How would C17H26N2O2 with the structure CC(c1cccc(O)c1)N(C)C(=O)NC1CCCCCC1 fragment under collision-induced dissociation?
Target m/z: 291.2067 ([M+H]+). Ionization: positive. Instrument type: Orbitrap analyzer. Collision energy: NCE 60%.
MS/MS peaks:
High (30-100%): 121.065 [C8H9O+],103.055 [C8H7+],93.070 [C7H9+],91.054 [C7H7+] | Mid (5-30%): 95.049 [C6H7O+],77.039 [C6H5+],75.055 [C2H7N2O+],58.029 [C2H4NO+],55.054 [C4H7+] | Low (0-5%): 105.045,97.102 [C7H13+],69.070 [C5H9+]
